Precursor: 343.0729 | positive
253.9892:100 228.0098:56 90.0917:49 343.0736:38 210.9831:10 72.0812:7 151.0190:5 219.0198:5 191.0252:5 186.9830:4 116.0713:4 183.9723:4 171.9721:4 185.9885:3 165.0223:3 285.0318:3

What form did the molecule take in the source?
[M+H]+
Which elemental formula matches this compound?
C14H16Cl2N4O2
Parent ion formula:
C14H17Cl2N4O2+
Connectivity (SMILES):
CC(CO)N(C)C(=O)Nc1ccn(-c2ccc(Cl)cc2Cl)n1
Which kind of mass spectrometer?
Bruker timsTOF Pro 2
CE:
stepped 20/40/60 eV
Collision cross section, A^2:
179.9
